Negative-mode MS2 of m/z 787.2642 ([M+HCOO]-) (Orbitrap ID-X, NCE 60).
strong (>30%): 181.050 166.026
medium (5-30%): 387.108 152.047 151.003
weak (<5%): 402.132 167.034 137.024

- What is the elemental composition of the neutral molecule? C34H46O18
- Annotated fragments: 181.050 C9H9O4-; 152.047 C8H8O3-
- Which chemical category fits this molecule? Lignans, neolignans and related compounds > Lignan glycosides
- Classification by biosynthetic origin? Shikimates and Phenylpropanoids > Lignans > Furofuranoid lignans
- Identified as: Liriodendrin
- What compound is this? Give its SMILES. COc1cc(C2OCC3C(c4cc(OC)c(OC5OC(CO)C(O)C(O)C5O)c(OC)c4)OCC23)cc(OC)c1OC1OC(CO)C(O)C(O)C1O
- Taxa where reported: Eleutherococcus senticosus, Viscum album, Kalopanax septemlobus and 28 more
